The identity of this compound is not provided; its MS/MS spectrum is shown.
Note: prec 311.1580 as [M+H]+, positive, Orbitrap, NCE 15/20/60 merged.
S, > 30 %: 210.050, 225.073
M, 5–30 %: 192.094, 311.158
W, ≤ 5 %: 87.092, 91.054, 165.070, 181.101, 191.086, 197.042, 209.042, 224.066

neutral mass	310.1504
precursor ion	C19H23N2S+
fragments	225.073 C15H13S+, 210.050 C14H10S+, 192.094 C15H12+, 191.086 C15H11+, 91.054 C7H7+
diagnostic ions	91.054 = benzyl/tropylium
formula	C19H22N2S
rdbe	10
groups	secondary amine; tertiary amine; benzene ring; piperazine
smiles	Cc1cccc2c1Sc1ccccc1CC2N1CCNCC1
